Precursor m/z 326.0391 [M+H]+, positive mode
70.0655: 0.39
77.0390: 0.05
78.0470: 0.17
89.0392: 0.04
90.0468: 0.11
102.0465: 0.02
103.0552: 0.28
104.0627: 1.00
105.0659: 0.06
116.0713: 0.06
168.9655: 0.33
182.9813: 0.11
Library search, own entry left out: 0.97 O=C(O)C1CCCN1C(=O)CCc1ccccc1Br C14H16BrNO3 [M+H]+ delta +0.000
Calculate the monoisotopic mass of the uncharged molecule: 325.0314
Elemental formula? C14H16BrNO3
Q: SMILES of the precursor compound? O=C(O)C1CCCN1C(=O)CCc1cccc(Br)c1
MS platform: Bruker timsTOF Pro 2
Which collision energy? 60 eV
CCS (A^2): 160.1
